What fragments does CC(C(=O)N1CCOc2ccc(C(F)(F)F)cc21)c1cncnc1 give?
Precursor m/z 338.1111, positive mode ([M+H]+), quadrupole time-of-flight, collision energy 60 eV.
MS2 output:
data = [
    (80.0375,14),
    (80.0500,16,"C5H6N+"),
    (107.0608,100,"C6H7N2+"),
    (127.0358,4,"C7H5F2+"),
    (129.0514,3,"C7H7F2+"),
    (135.0546,4,"C7H7N2O+"),
    (156.0387,4),
    (166.0467,20,"C9H6F2N+"),
    (168.0258,3,"C8H4F2NO+"),
    (169.0334,4,"C8H5F2NO+"),
    (182.0417,3,"C9H6F2NO+"),
    (184.0572,8,"C9H8F2NO+")
]
Ion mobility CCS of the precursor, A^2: 177.0
